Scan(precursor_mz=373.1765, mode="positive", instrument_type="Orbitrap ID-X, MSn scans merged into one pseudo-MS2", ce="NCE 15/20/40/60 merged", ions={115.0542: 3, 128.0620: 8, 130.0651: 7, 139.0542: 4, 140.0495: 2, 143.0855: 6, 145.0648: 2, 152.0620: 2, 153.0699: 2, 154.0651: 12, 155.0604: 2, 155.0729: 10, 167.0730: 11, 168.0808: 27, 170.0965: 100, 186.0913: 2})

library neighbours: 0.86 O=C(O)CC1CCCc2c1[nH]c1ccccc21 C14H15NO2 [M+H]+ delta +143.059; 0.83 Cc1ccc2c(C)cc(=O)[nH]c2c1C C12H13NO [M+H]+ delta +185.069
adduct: [M+H]+
neutral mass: 372.1699
candidate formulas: C20H30ClFOS (+0.6 ppm), C21H20N6O (-1.7 ppm), C18H26F2N2O2S (+2.5 ppm); 39 CHNOPSFCl formulas within 5 ppm
formula: C21H20N6O
fragments: 170.0965 C12H12N+, 168.0808 C12H10N+, 167.0730 C12H9N+, 155.0729 C11H9N+, 154.0651 C11H8N+
smiles: O=C(NC1CCCc2c1[nH]c1ccccc21)C(c1ccccc1)n1cnnn1
